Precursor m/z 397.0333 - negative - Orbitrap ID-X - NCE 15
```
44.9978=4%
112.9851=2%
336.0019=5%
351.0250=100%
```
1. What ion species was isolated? [M+HCOO]-
2. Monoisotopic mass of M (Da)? 352.0350
3. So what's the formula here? C16H13ClO7
4. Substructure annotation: ketone; phenol; alcohol; methoxy; benzene ring
5. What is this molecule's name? (1R)-2-chloro-1,7-dihydroxy-3,9-dimethoxy-1-methylbenzo[c]chromene-4,6-dione
6. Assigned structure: c12oc(=O)c3c(O)cc(OC)cc3c1C(C)(O)C(Cl)=C(OC)C2=O
7. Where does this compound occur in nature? Rhizopycnis vagum
